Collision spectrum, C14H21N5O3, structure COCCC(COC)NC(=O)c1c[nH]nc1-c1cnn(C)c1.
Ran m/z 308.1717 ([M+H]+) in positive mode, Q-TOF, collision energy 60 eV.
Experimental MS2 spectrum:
148.0514: 100 C7H6N3O+,
120.0561: 76 C6H6N3+,
175.0619: 44 C8H7N4O+,
134.0352: 24,
119.0609: 22,
160.0392: 20,
108.0560: 17,
85.0649: 16 C5H9O+,
132.0566: 15 C7H6N3+,
70.0648: 10 C4H8N+,
107.0248: 9,
93.0455: 6,
133.0271: 5,
74.0601: 5 C3H8NO+,
121.0396: 5,
147.0423: 5,
132.0435: 5,
106.0406: 4,
92.0489: 3,
105.0440: 2
